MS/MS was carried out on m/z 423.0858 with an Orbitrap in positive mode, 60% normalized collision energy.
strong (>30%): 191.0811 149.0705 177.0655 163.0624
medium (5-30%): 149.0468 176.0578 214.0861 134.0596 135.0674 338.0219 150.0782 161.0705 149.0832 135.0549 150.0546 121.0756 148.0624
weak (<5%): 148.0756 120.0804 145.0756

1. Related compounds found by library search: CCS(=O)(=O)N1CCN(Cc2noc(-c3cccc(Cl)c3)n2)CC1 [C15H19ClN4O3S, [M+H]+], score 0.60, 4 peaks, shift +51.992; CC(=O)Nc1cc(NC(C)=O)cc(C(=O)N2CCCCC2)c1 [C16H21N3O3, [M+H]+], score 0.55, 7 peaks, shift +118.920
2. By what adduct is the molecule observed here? [M+H]+
3. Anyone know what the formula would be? C20H20Cl2N2O4
4. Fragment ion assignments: 214.0861 C13H12NO2+, 191.0811 C10H11N2O2+, 177.0655 C9H9N2O2+, 176.0578 C9H8N2O2+, 149.0705 C8H9N2O+
5. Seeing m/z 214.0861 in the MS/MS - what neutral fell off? C7H9Cl2NO2
6. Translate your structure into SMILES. CN1C(=O)C(C)(C)COc2cc(NC(=O)COc3ccc(Cl)cc3Cl)ccc21
